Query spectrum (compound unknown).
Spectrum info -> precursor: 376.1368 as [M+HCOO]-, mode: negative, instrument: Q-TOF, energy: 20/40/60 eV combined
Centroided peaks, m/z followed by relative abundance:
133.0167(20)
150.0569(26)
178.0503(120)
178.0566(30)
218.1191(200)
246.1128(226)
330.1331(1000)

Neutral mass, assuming [M+HCOO]-: 376.1368 - 44.9982 = 331.1386 Da.
49 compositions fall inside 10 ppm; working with C16H20F3NO3 (-2.8 ppm; RDBE 6).
Formulas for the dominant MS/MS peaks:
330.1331 C16H19F3NO3-, loss of formic acid from the adduct (CH2O2)
246.1128 C14H16NO3-, loss of C3H5F3O2
218.1191 C13H16NO2-, loss of C4H5F3O3
178.0503 C9H8NO3-, loss of C8H13F3O2
Parts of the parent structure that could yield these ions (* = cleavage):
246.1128 *C(=O)NCc1ccc(OC)c(OC2CCCC2)c1
218.1191 *NCc1ccc(OC)c(OC2CCCC2)c1
178.0503 *Oc1cc(CNC(*)=O)ccc1OC
Solution: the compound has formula C16H20F3NO3 and SMILES O(C)c1ccc(CNC(=O)CC(F)(F)F)cc1OC1CCCC1.
